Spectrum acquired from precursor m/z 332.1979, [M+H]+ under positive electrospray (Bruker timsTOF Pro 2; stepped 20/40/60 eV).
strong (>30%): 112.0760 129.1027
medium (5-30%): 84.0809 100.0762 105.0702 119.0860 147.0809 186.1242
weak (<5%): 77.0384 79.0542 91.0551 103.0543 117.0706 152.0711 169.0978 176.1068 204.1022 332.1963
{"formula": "C18H25N3O3", "smiles": "Cc1ccc(CCC(=O)NCC(=O)N2CCCC(C(N)=O)C2)cc1", "name": "1-{2-[3-(4-methylphenyl)propanamido]acetyl}piperidine-3-carboxamide"}
